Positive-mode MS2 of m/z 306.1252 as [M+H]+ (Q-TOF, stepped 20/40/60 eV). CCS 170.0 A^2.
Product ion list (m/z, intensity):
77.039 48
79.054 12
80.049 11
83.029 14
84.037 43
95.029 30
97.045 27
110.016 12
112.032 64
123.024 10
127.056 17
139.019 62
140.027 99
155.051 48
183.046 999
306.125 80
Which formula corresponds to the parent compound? C15H16FN3O3. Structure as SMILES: c1(OC)cc(C(=O)N2CCc3[nH]ncc3C2)c(F)cc1OC.
